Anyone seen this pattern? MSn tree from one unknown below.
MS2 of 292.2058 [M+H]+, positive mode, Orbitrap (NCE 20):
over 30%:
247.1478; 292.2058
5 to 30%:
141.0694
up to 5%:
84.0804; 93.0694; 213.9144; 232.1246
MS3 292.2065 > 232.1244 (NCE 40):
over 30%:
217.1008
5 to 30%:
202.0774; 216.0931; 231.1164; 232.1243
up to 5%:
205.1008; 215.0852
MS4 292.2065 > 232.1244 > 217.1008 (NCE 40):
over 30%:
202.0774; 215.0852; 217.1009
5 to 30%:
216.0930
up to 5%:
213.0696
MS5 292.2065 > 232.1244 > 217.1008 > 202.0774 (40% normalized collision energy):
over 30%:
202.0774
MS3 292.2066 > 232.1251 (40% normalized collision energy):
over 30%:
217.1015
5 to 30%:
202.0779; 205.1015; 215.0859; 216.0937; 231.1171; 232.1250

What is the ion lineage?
C21H26N+ -(C3H10N)-> C18H16+ -(CH3)-> C17H13+ -(CH3)-> C16H10+
FORMULA: C21H25N
NAME: Melitracen
SMILES: c1cccc2c1C(C)(C)c1ccccc1C2=CCCN(C)C
